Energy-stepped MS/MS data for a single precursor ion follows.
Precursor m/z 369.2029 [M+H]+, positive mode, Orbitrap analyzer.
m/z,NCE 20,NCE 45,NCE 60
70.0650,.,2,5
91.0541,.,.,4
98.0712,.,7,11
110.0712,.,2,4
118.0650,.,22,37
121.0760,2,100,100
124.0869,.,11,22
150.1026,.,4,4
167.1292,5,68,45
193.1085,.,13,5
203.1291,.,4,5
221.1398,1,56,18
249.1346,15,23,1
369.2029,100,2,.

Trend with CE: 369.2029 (C19H25N6O2+) dominant early, 121.0760 (C7H9N2+) dominant late.
Determine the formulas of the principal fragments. 249.1346 C12H17N4O2+, 221.1398 C11H17N4O+, 193.1085 C9H13N4O+, 167.1292 C8H15N4+, 124.0869 C6H10N3+, 121.0760 C7H9N2+, 118.0650 C8H8N+, 98.0712 C4H8N3+
Composition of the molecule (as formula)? C19H24N6O2
Which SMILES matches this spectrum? CN1C(=O)CC(C(=O)N2CCN(c3nccn3C)CC2)C1c1cccnc1
